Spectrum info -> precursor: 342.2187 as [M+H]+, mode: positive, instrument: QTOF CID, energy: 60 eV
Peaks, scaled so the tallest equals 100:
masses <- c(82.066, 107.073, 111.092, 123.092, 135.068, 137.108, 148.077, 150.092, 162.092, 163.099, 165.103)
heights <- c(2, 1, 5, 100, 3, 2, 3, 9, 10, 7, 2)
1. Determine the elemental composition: C20H27N3O2
2. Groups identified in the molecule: amide, methoxy, benzene ring, pyrazole
3. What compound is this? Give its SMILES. COc1ccc(C)c2c1N(C(=O)CCc1c(C)nn(C)c1C)CCC2
4. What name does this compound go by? 1-(8-methoxy-5-methyl-1,2,3,4-tetrahydroquinolin-1-yl)-3-(1,3,5-trimethyl-1H-pyrazol-4-yl)propan-1-one
